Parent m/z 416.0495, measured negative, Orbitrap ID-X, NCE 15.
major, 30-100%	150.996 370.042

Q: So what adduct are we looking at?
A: [M+HCOO]-
Q: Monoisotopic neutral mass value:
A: 371.0511
Q: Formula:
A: C16H13N5O2S2
Q: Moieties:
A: amide, thiophene, pyrazole
Q: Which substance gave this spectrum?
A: 1-METHYL-N-({5-[3-(THIOPHEN-2-YL)-1,2,4-OXADIAZOL-5-YL]THIOPHEN-2-YL}METHYL)-1H-PYRAZOLE-5-CARBOXAMIDE
Q: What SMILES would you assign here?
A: Cn1nccc1C(=O)NCc1ccc(-c2nc(-c3cccs3)no2)s1
